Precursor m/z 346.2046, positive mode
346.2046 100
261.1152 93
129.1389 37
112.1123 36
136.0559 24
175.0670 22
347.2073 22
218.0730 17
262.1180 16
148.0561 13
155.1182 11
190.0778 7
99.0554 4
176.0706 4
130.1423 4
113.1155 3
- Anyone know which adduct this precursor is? [M+H]+
- Formula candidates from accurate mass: C18H24FN5O (+2.4 ppm), C13H30F2N3O3P (-5.7 ppm), C14H30ClF2N3O2 (-6.2 ppm), C15H28FN5OS (-7.3 ppm); 26 CHNOPSFCl formulas within 10 ppm
- Elemental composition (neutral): C18H24FN5O
- MS2 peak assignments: 261.1152 C13H14FN4O+, 218.0730 C11H9FN3O+, 190.0778 C10H9FN3+, 175.0670 C10H8FN2+, 155.1182 C8H15N2O+, 129.1389 C7H17N2+, 112.1123 C7H14N+, 99.0554 C4H7N2O+
- Double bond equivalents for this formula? 9
- Structure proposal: Cc1c(NC(=O)NCCN2CCC(C)C2)cnn1-c1ccc(F)cc1
- Which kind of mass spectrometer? Bruker timsTOF Pro 2
- Collision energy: stepped 20/40/60 eV
- CCS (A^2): 191.8
